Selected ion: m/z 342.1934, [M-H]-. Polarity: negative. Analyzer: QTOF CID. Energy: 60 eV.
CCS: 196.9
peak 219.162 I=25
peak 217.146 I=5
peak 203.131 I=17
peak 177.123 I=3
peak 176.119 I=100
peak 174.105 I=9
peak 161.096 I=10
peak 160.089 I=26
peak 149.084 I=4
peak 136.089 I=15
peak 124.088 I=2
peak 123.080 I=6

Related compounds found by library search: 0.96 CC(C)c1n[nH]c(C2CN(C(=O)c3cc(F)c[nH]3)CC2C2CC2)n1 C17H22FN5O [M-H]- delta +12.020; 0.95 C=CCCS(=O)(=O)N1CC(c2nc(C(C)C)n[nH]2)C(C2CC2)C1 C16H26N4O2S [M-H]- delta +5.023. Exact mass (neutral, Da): 343.2008. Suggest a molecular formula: C18H25N5O2. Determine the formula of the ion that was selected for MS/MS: C18H24N5O2-. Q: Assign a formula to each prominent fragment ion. 219.162 C12H19N4-; 176.119 C10H14N3-; 160.089 C9H10N3-. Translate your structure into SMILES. Cc1cc(CC(=O)N2CC(c3nc(C(C)C)n[nH]3)C(C3CC3)C2)no1.
